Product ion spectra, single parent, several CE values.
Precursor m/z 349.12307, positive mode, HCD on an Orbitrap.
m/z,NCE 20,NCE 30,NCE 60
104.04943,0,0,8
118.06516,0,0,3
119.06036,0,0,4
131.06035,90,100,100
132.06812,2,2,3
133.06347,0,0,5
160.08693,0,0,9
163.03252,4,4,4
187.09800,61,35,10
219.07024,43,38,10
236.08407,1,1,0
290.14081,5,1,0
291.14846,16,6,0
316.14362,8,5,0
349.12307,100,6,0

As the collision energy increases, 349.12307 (C18H17N6S+) gives way to 131.06035 (C8H7N2+) as the dominant ion.
Adduct	[M+H]+
Fragments	219.07024 C10H11N4S+; 187.09800 C10H11N4+; 131.06035 C8H7N2+
Formula	C18H16N6S
Smiles	CCn1c2ccccc2n2c(SCc3nc4ccccc4[nH]3)nnc12
